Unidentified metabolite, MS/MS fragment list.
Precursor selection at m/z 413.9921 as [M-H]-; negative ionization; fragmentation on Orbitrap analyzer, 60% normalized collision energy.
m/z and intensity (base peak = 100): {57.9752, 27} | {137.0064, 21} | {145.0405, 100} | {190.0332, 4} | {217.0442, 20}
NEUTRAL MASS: 414.9990
PRECURSOR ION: C18H13BrN3O2S-
FORMULA: C18H14BrN3O2S
GROUPS: amide; benzene ring; thiazole; aryl bromide
SMILES: O=C(Cc1csc(NC(=O)c2ccccc2)n1)Nc1cccc(Br)c1
